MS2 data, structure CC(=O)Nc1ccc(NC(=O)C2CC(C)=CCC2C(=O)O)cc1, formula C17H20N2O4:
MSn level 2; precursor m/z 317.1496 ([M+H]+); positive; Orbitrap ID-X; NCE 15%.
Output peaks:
peak_mz	RA
93.0698	0.021
95.0854	0.049
139.0753	0.048
151.0865	1.000
167.0704	0.042
177.0659	0.031
271.1443	0.225
299.1390	0.917
317.1490	0.370
